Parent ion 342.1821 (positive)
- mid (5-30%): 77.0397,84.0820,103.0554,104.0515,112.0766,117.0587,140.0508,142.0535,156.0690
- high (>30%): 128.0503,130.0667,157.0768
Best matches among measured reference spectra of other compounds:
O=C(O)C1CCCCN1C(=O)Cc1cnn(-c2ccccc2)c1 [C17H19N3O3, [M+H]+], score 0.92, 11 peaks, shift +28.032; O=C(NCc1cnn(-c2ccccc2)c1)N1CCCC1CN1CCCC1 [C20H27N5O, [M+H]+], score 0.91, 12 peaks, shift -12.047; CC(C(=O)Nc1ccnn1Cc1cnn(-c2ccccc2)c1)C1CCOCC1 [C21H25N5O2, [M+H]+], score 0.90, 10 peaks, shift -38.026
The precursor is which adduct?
[M+H]+
Formula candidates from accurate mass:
C19H23N3O3 (+2.6 ppm), C16H27ClF3NO (+4.4 ppm), C12H28FN5OS2 (+8.5 ppm); 41 CHNOPSFCl formulas within 10 ppm
What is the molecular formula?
C19H23N3O3
Motif-indicating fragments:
84.0820 = tetrahydropyridinium (piperidine type), 77.0397 = phenyl
SMILES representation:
c1ccccc1-n1cc(CC(=O)N2CCC(C(=O)OCC)CC2)cn1
MS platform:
Bruker timsTOF Pro 2
Which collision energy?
60 eV
CCS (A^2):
192.0
